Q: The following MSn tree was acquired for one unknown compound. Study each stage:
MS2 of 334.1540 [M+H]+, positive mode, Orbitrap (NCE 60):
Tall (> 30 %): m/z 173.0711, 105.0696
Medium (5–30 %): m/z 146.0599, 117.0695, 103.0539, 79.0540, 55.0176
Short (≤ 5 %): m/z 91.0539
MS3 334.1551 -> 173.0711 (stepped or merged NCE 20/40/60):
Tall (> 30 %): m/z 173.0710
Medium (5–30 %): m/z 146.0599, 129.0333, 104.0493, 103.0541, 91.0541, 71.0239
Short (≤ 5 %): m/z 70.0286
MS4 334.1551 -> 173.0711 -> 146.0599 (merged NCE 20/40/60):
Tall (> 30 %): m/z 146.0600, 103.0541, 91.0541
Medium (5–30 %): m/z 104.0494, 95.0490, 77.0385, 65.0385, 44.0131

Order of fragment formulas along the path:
C20H20N3O2+ -(C10H11NO)-> C10H9N2O+ -(CHN)-> C9H8NO+
formula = C20H19N3O2
smiles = CC(NC(=O)Cn1cnc(-c2ccccc2)cc1=O)c1ccccc1
